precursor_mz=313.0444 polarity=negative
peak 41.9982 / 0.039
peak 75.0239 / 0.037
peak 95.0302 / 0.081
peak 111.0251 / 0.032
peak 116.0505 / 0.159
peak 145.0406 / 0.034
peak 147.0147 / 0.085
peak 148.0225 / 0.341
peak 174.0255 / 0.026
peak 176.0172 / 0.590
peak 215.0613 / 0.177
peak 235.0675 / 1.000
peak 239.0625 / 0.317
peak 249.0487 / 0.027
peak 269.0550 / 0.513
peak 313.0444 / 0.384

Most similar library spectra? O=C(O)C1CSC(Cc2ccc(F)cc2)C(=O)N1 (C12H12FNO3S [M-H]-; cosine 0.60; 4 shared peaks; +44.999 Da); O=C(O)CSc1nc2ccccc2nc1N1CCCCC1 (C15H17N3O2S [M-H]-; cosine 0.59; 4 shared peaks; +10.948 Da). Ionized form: [M-H]-. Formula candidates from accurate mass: C16H11FN2O2S (-2.7 ppm), C10H10F4N2O5 (-2.9 ppm), C14H5F3N6 (-3.5 ppm); 45 CHNOPSFCl formulas within 5 ppm. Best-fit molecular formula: C16H11FN2O2S. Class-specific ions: 41.9982 = cyanate. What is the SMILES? O=C1CSC2(C(=O)Nc3ccccc32)N1c1cccc(F)c1. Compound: 3'-(3-fluorophenyl)-1,3-dihydrospiro(2H-indole-3,2'-[1,3]thiazolidine)-2,4'-dione. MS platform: Orbitrap ID-X, MSn scans merged into one pseudo-MS2. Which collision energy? NCE 20/30/40/60 merged.
